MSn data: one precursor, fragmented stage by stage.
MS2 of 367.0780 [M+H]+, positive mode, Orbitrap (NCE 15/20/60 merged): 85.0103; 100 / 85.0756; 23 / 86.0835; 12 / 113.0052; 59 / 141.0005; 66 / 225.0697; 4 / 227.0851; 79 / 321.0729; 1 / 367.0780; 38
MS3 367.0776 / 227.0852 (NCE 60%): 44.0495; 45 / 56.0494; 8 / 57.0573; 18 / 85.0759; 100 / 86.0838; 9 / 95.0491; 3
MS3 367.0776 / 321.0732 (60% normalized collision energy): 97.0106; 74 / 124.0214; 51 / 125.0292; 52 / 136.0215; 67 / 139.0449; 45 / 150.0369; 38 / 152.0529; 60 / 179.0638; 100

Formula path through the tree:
C16H19N2O4S2+, minus C6H4O2S gives C10H15N2O2S+
C16H19N2O4S2+, minus CH2O2 gives C15H17N2O2S2+
1. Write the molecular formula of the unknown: C16H18N2O4S2
2. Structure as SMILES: O=C(O)C(c1ccsc1)N1CCN(S(=O)(=O)c2ccccc2)CC1
